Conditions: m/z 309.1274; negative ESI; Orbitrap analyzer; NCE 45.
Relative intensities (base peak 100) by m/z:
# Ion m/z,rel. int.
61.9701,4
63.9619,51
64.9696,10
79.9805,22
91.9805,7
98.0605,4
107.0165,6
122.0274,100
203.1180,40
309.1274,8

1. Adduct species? [M-H]-
2. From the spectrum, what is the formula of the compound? C15H22N2O3S
3. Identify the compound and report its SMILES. C(c1ccccc1)N1CC(CNS(=O)(=O)CCC)CC1=O
